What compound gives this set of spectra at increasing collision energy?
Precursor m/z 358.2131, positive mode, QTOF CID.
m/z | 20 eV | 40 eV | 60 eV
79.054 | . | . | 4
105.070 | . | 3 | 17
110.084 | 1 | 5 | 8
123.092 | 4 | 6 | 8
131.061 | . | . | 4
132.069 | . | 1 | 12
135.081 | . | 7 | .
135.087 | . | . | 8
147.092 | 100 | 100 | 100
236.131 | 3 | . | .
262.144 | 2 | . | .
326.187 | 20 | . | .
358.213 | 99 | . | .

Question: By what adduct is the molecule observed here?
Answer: [M+H]+
Question: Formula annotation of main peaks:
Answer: 326.187 C19H24N3O2+, 147.092 C9H11N2+, 132.069 C8H8N2+, 105.070 C8H9+
Question: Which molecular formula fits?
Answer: C20H27N3O3
Question: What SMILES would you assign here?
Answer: COC1CC(c2nc(C)c(C)[nH]2)N(C(=O)COc2cc(C)ccc2C)C1
